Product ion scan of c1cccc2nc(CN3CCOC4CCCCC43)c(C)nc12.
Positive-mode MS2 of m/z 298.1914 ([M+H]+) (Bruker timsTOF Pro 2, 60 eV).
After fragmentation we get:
over 30%: 130.0657, 142.0533 [C9H6N2+], 156.0688 [C10H8N2+], 157.0762 [C10H9N2+] | 5 to 30%: 77.0384 [C6H5+], 89.0389, 92.0496 [C6H6N+], 102.0342, 103.0543, 108.0560, 109.0399, 110.0966 [C7H12N+], 116.0498, 117.0571, 118.0545, 119.0602, 129.0453 [C8H5N2+], 131.0618 [C8H7N2+], 143.0601 [C9H7N2+], 155.0608 [C10H7N2+]
Ion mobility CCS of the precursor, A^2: 172.5
